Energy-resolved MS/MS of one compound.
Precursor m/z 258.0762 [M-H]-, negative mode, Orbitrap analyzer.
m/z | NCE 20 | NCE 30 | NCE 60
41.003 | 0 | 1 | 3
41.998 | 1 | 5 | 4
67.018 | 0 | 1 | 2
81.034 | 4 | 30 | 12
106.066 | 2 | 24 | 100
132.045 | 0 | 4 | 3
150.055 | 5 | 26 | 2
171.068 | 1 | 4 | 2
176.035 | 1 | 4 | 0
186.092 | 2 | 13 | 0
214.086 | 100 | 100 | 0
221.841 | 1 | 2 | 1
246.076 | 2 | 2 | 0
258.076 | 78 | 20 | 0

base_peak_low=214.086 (C13H12NO2-); base_peak_high=106.066 (C7H8N-)
{"fragments": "214.086 C13H12NO2-, 186.092 C12H12NO-, 150.055 C8H8NO2-, 106.066 C7H8N-, 81.034 C5H5O-", "formula": "C14H13NO4", "smiles": "Cc1cc(NC(=O)c2ccoc2C)ccc1C(=O)O"}
